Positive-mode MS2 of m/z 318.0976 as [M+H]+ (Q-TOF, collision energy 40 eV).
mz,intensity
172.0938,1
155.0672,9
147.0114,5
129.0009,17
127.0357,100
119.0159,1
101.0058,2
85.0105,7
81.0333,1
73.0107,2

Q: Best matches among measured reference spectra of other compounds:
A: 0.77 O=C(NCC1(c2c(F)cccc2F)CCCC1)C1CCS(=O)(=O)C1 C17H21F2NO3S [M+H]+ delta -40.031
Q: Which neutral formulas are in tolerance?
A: C14H17F2NO3S (+1.9 ppm), C15H10F3N5 (+4.7 ppm), C11H24ClNO3S2 (+5.4 ppm); 56 CHNOPSFCl formulas within 10 ppm
Q: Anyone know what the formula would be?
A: C14H17F2NO3S
Q: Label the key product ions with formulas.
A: 155.0672 C9H9F2+; 147.0114 C5H7O3S+; 129.0009 C5H5O2S+; 127.0357 C7H5F2+
Q: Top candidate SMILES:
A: CC(CNC(=O)C1CCS(=O)(=O)C1)c1ccc(F)cc1F
